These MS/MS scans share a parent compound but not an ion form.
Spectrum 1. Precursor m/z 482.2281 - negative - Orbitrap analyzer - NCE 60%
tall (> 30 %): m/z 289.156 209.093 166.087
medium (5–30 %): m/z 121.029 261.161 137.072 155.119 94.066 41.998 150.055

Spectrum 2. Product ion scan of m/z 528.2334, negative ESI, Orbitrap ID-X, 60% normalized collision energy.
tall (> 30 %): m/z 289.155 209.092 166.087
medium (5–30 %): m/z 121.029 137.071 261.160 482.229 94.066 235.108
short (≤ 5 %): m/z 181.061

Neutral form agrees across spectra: 483.2354 from 482.2281 as [M-H]-, 483.2352 from 528.2334 as [M+HCOO]-.
formula: C26H33N3O6
fragments: from the [M-H]- precursor, 289.156 C16H21N2O3-, 261.161 C15H21N2O2-, 209.093 C10H13N2O3-, 166.087 C9H12NO2-, 121.029 C7H5O2-
smiles: CCOC(=O)c1c(C)[nH]c(C(=O)N2CCC(C(C)C(=O)NCc3ccc4c(c3)OCO4)CC2)c1C
